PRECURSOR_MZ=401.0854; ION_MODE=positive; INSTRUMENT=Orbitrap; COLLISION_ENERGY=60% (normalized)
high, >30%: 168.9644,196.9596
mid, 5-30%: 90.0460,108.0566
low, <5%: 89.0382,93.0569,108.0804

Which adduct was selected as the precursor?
[M+H]+
What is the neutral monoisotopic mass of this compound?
400.0786
Elemental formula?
C20H21BrN2O2
Fragment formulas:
196.9596 C8H6BrO+; 168.9644 C7H6Br+; 90.0460 C7H6+
Assigned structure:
Cc1ccc(Br)c(C(=O)N2CCC(C(=O)N(C)c3ccccc3)C2)c1
